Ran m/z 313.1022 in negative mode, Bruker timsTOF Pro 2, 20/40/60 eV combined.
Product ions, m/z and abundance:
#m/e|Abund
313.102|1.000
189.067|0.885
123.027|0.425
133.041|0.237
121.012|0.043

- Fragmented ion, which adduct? [M-H]-
- Based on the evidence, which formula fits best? C17H18N2O2S
- Which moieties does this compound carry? amide, benzene ring, thiophene
- In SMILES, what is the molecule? CCC(=O)Nc1cccc(NC(=O)c2cc3c(s2)CCC3)c1
